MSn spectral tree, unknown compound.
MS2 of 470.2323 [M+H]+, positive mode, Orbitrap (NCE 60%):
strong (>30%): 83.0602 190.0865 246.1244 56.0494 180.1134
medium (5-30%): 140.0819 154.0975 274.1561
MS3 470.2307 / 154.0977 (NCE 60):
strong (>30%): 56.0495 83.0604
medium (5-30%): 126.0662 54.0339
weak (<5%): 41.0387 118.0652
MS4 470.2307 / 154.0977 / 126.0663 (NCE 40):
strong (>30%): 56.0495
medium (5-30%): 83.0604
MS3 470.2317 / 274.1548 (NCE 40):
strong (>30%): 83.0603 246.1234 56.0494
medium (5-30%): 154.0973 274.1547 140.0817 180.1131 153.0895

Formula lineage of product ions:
C25H33ClN5O2+, minus C18H21ClN2O gives C7H12N3O+, minus C2H4 gives C5H8N3O+
C25H33ClN5O2+, minus C10H13ClN2 gives C15H20N3O2+
- Write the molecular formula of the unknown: C25H32ClN5O2
- Putative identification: nefazodone
- SMILES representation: CCc1nn(CCCN2CCN(c3cccc(Cl)c3)CC2)c(=O)n1CCOc1ccccc1
